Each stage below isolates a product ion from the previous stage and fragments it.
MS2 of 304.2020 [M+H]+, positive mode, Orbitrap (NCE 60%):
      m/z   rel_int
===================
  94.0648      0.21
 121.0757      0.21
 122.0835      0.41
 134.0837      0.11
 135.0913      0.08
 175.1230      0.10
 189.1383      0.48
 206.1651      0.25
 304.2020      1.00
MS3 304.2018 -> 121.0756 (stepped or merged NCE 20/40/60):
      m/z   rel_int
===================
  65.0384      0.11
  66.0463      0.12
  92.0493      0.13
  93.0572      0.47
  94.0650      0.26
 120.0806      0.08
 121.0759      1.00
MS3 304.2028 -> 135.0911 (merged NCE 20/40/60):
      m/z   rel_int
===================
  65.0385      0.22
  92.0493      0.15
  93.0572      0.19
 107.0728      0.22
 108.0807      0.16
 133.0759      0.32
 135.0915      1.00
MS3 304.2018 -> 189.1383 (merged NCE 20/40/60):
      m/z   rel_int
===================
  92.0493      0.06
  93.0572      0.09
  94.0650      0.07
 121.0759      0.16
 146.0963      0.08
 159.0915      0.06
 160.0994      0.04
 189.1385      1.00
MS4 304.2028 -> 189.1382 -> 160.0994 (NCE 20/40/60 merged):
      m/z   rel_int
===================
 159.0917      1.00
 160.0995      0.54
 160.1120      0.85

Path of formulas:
C17H26N3O2+ -(C10H17NO2)-> C7H9N2+
C17H26N3O2+ -(C9H15NO2)-> C8H11N2+
C17H26N3O2+ -(C5H9NO2)-> C12H17N2+ -(C2H5)-> C10H12N2+
State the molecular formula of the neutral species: C17H25N3O2
Annotation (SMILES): Cc1cc(N2CCC(CNC(=O)C3CCOC3)CC2)ccn1
